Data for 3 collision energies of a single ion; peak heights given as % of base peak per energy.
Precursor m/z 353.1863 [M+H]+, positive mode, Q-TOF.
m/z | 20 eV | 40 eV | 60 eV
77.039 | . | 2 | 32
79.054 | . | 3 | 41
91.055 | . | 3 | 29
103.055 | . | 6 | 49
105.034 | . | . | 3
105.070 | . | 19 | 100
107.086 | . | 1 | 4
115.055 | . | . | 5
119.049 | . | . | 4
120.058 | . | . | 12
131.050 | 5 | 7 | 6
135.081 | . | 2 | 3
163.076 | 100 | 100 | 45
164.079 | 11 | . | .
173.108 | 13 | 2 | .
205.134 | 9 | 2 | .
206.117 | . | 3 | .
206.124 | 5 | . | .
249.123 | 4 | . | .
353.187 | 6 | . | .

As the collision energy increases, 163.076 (C10H11O2+) gives way to 105.070 (C8H9+) as the dominant ion.
Question: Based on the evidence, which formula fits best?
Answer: C21H24N2O3
Question: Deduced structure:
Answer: COc1c(C)cc(C(=O)N2CCNC(=O)CC2c2ccccc2)cc1C
